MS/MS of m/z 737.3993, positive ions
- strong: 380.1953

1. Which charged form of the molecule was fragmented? [2M+Na]+
2. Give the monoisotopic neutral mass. 357.2052
3. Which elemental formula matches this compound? C20H27N3O3
4. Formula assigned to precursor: C40H54N6NaO6+
5. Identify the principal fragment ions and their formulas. 380.1953 C20H27N3NaO3+
6. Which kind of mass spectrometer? Bruker timsTOF Pro 2
7. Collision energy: 40 eV
8. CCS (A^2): 270.0
